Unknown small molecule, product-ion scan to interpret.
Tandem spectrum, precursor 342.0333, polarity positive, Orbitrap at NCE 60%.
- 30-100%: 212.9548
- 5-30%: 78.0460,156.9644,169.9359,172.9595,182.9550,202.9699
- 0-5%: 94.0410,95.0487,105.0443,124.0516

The [M+H]+ assignment implies a neutral mass of 342.0333 - 1.0073 = 341.0260 Da.
The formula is C14H16BrNO4 (-0.7 ppm, RDBE 7).
How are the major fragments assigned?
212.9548 C8H6BrO2+, loss of C6H11NO2
172.9595 C6H6BrO+, loss of C8H11NO3
169.9359 C6H3BrO+, loss of C8H14NO3
156.9644 C6H6Br+, loss of C8H11NO4
95.0487 C6H7O+, loss of C8H10BrNO3
94.0410 C6H6O+, loss of C8H11BrNO3
78.0460 C6H6+, loss of C8H11BrNO4
Annotation: COC(=O)C1CCCN1C(=O)c1ccc(OC)c(Br)c1, C14H16BrNO4
